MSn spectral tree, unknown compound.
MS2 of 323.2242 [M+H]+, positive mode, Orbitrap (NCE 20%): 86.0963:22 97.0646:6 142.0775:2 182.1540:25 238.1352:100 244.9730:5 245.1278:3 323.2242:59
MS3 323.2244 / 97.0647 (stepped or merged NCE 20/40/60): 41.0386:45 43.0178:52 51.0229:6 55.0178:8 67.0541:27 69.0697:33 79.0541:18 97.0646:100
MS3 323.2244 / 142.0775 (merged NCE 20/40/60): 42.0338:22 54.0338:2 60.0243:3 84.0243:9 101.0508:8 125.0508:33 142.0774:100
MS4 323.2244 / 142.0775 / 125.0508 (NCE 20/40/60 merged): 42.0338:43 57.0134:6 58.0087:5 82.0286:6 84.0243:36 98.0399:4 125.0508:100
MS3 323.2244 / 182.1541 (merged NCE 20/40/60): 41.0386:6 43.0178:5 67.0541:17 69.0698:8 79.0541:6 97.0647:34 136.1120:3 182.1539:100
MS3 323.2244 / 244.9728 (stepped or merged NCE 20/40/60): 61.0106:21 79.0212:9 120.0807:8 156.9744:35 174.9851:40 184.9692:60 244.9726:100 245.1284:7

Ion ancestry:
C17H28FN4O+, minus C11H19FN4 gives C6H9O+
C17H28FN4O+, minus C11H19NO gives C6H9FN3+, minus H3N gives C6H6FN2+
C17H28FN4O+, minus C6H8FN3 gives C11H20NO+
formula: C17H27FN4O
smiles: Cc1nc(C)c(F)c(NCC2(N3CCCCC3)CCOCC2)n1
